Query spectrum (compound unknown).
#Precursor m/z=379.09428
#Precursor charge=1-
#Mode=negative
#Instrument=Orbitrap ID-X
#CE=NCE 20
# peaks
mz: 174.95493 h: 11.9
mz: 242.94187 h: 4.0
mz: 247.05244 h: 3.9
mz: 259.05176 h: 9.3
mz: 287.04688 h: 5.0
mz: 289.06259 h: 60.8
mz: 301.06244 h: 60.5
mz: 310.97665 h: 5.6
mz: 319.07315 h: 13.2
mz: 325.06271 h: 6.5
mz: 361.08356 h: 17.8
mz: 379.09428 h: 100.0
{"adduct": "[M-H]-", "formula": "C19H21ClO6", "smiles": "OCC1OC(c2ccc(Cl)c(Cc3ccc(O)cc3)c2)C(O)C(O)C1O"}
